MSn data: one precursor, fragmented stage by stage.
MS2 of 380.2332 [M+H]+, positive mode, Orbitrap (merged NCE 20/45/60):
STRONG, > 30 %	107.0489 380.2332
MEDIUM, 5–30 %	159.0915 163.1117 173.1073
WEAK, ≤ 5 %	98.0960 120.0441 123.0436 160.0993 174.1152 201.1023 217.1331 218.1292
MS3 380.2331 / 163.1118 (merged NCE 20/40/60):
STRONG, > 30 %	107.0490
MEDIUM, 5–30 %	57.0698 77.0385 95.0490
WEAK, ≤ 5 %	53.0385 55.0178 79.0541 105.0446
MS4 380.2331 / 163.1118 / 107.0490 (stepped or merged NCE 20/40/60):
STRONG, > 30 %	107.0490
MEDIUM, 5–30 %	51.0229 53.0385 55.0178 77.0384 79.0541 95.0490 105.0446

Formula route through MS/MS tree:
C23H30N3O2+, minus C12H15N3O gives C11H15O+, minus C4H8 gives C7H7O+
formula	C23H29N3O2
smiles	CCCCOc1ccc(CNC(=O)CCc2ccc3nc(CC)[nH]c3c2)cc1
name	N-[(4-BUTOXYPHENYL)METHYL]-3-(2-ETHYL-1H-1,3-BENZODIAZOL-5-YL)PROPANAMIDE
